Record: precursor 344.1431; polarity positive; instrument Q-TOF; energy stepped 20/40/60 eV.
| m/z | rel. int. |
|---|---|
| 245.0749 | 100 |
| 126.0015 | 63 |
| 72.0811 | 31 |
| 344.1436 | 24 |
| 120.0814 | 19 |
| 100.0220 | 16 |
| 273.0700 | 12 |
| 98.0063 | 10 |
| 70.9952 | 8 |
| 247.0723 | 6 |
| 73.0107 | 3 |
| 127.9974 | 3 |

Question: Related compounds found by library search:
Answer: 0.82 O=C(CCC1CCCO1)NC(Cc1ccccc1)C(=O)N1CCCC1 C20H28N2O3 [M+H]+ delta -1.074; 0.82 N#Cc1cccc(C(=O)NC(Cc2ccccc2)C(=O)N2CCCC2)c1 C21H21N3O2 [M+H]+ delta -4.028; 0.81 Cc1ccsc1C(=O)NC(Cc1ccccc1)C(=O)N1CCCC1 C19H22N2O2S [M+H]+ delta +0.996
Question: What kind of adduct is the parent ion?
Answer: [M+H]+
Question: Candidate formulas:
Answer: C18H21N3O2S (+1.1 ppm), C17H23ClFNO3 (+2.3 ppm), C15H19F2N3O4 (+4.3 ppm), C13H27FNO4PS (-7.1 ppm); 58 CHNOPSFCl formulas within 10 ppm
Question: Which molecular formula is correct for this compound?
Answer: C18H21N3O2S
Question: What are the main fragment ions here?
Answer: 245.0749 C13H13N2OS+, 126.0015 C5H4NOS+, 120.0814 C8H10N+, 100.0220 C4H6NS+, 72.0811 C4H10N+
Question: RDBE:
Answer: 10
Question: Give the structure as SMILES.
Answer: Cc1ncsc1C(=O)NC(Cc1ccccc1)C(=O)N1CCCC1
